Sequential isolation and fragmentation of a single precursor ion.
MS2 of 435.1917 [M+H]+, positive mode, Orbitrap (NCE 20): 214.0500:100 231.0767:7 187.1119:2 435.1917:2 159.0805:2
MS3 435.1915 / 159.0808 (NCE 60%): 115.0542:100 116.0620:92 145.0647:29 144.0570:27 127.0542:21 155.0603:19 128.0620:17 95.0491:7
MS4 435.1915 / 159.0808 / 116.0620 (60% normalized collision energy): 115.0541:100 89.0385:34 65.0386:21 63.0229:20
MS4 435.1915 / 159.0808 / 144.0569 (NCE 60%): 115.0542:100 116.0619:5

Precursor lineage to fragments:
C25H27N2O5+, minus C14H16N2O4 gives C11H11O+, minus C2H3O gives C9H8+
C25H27N2O5+, minus C14H16N2O4 gives C11H11O+, minus CH3 gives C10H8O+
- What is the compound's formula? C25H26N2O5
- Is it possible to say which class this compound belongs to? Benzene and substituted derivatives / Anilides
- Structure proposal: COc1ccc(C2(CNC(=O)c3ccc(NC(=O)c4ccco4)cc3)CCOCC2)cc1
- Best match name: JW 55
